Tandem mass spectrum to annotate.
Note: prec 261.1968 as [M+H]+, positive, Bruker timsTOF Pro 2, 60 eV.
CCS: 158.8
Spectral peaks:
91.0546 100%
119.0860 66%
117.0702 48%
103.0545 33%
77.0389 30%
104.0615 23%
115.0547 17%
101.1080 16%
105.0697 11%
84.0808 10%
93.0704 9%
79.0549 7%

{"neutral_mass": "260.1889", "precursor_ion": "C16H25N2O+", "diagnostic_ions": "91.0546 = benzyl/tropylium; 77.0389 = phenyl", "formula": "C16H24N2O", "rdbe": "6", "smiles": "CC(CC(=O)N1CCNCC1C)c1ccccc1C"}
